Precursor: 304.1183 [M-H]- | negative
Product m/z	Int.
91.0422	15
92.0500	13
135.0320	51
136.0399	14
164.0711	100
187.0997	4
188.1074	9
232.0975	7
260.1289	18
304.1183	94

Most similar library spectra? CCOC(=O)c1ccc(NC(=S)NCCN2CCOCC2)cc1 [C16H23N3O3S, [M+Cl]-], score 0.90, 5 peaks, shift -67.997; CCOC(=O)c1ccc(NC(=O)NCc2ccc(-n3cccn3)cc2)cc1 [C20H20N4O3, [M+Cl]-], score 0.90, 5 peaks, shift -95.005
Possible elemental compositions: C11H19F4NO4 (+1.8 ppm), C16H19NO5 (-2.4 ppm), C12H15F4N5 (-2.6 ppm), C8H21ClFN5O4 (-3.4 ppm); 13 CHNOPSFCl formulas within 5 ppm
Elemental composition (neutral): C16H19NO5
Product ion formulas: 260.1289 C15H18NO3-, 232.0975 C13H14NO3-, 188.1074 C12H14NO-, 164.0711 C9H10NO2-, 136.0399 C7H6NO2-, 135.0320 C7H5NO2-, 92.0500 C6H6N-, 91.0422 C6H5N-
Proposed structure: CCOC(=O)c1ccc(NC(=O)C2CCC(C(=O)O)C2)cc1
MS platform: Orbitrap ID-X
Collision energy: merged NCE 20/45/60
